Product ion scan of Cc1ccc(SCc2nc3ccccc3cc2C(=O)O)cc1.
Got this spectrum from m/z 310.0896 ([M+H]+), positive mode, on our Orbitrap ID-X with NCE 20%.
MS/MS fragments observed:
(143.0730 3) [C10H9N+]
(186.0550 7) [C11H8NO2+]
(187.0628 28) [C11H9NO2+]
(218.0273 6) [C11H8NO2S+]
(292.0793 11) [C18H14NOS+]
(310.0898 100) [C18H16NO2S+]
